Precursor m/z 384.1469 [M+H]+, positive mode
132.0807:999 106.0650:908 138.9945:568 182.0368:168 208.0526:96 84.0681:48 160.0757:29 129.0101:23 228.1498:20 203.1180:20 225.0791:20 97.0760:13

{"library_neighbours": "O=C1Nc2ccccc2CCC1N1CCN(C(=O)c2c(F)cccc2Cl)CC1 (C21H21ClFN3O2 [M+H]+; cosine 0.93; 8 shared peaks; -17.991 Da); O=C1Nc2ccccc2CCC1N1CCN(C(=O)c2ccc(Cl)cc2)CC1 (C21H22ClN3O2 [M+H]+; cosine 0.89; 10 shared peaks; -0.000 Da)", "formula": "C21H22ClN3O2", "fragments": "208.0526 C11H11ClNO+; 182.0368 C9H9ClNO+; 138.9945 C7H4ClO+; 132.0807 C9H10N+; 106.0650 C7H8N+", "smiles": "O=C1Nc2ccccc2CCC1N1CCN(C(=O)c2cccc(Cl)c2)CC1", "instrument": "Orbitrap ID-X", "collision_energy": "NCE 45"}
